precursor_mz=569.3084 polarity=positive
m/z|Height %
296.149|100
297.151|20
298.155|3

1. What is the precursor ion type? [2M+Na]+
2. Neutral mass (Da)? 273.1590
3. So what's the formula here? C14H19N5O
4. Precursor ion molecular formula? C28H38N10NaO2+
5. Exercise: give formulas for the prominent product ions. 296.149 C14H19N5NaO+
6. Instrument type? Bruker timsTOF Pro 2
7. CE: 20 eV
8. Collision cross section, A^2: 240.1
